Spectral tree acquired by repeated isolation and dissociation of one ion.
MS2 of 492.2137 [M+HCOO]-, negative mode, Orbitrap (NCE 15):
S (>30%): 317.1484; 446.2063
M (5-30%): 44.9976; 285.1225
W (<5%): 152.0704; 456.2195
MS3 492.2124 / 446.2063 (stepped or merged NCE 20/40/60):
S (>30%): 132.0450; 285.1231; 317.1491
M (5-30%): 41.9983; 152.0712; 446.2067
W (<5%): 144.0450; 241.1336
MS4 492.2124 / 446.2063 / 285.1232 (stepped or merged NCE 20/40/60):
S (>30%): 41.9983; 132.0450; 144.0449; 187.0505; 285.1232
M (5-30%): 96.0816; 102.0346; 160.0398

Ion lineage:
C27H30N3O6-, minus CH2O2 gives C26H28N3O4-, minus C10H11NO gives C16H17N2O3-
What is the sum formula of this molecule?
C26H29N3O4
Can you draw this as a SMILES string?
COC(=O)C(Cc1c[nH]c2ccccc12)NC(=O)C(CC(C)C)N1Cc2ccccc2C1=O
Assigned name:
EiM08-03966
